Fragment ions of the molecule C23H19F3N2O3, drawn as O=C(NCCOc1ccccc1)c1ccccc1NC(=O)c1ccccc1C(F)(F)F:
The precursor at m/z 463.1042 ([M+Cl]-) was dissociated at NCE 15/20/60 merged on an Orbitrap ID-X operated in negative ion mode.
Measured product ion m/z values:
93.0339:999 145.0262:274 333.0846:172 427.1269:442
